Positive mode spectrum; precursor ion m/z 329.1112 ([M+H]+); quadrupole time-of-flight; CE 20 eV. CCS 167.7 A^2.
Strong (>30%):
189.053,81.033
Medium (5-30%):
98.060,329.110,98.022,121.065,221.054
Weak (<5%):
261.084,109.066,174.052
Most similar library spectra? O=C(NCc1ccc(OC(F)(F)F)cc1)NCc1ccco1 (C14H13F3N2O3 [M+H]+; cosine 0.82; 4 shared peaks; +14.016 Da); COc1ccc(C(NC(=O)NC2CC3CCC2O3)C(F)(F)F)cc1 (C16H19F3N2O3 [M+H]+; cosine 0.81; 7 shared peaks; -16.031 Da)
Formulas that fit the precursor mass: C10H21N2O8P (+1.1 ppm), C15H15F3N2O3 (+1.4 ppm), C18H17FN2OS (-1.9 ppm); 70 CHNOPSFCl formulas within 10 ppm
What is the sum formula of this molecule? C15H15F3N2O3
Identify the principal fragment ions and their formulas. 221.054 C8H8F3N2O2+; 189.053 C9H8F3O+; 121.065 C8H9O+; 98.060 C5H8NO+; 98.022 C2H3F3N+; 81.033 C5H5O+
Report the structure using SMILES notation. COc1ccc(C(NC(=O)NCc2ccco2)C(F)(F)F)cc1
